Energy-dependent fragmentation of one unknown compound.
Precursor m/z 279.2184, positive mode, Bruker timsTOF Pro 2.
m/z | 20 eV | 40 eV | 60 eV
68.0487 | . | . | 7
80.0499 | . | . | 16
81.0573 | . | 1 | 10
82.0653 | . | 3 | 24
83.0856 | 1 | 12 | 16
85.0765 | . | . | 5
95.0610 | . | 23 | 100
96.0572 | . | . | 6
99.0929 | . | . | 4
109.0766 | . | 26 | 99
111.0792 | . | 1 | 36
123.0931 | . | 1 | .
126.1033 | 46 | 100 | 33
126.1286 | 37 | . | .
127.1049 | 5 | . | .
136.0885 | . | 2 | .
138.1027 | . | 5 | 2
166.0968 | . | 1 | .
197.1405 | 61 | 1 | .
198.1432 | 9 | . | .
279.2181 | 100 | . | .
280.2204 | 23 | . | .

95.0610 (C5H7N2+) becomes the base peak at high energy, while 279.2181 (C15H27N4O+) holds that role at low energy.
ADDUCT	[M+H]+
FRAGMENTS	197.1405 C9H17N4O+; 126.1286 C8H16N+; 126.1033 C6H12N3+; 111.0792 C7H11O+; 109.0766 C6H9N2+; 95.0610 C5H7N2+; 83.0856 C6H11+; 82.0653 C5H8N+
FORMULA	C15H26N4O
NAME	2-[cyclohexyl(methyl)amino]-N-(1,3,5-trimethyl-1H-pyrazol-4-yl)acetamide
SMILES	Cc1nn(C)c(C)c1NC(=O)CN(C)C1CCCCC1
